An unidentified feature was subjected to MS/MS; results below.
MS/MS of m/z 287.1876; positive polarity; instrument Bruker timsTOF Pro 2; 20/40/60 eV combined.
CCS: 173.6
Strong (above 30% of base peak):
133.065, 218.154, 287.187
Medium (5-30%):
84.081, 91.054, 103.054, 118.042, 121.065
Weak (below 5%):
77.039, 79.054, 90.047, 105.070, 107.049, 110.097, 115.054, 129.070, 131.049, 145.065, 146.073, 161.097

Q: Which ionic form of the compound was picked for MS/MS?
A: [M+H]+
Q: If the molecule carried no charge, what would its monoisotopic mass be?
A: 286.1794
Q: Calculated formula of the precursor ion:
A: C16H23N4O+
Q: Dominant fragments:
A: 218.154 C14H20NO+; 161.097 C11H13O+; 133.065 C9H9O+; 121.065 C8H9O+; 118.042 C6H4N3+; 103.054 C8H7+; 91.054 C7H7+; 84.081 C5H10N+
Q: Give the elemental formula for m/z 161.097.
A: C11H13O+
Q: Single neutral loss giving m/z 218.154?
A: C2H3N3
Q: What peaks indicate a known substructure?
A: 91.054 = benzyl/tropylium, 84.081 = tetrahydropyridinium (piperidine type), 77.039 = phenyl
Q: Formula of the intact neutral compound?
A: C16H22N4O
Q: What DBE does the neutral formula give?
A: 8
Q: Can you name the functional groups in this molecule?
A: methoxy, tertiary amine, benzene ring, piperidine
Q: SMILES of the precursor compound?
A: N1(CCn2cncn2)CCC(c2ccc(OC)cc2)CC1
